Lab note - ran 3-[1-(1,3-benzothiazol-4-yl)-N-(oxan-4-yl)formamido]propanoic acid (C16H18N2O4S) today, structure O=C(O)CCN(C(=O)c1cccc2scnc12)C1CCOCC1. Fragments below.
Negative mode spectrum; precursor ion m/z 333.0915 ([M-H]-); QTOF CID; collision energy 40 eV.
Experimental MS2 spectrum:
106.9966, 351; 134.0066, 999 C7H4NS-; 261.0707, 51 C13H13N2O2S-
CCS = 183.5
